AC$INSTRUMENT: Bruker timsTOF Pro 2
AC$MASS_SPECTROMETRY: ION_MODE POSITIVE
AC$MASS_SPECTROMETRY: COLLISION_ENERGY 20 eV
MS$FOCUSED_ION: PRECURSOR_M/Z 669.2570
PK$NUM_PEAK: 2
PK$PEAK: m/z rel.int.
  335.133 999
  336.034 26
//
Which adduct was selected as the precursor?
[2M+H]+
Predicted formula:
C16H16F2N4O2
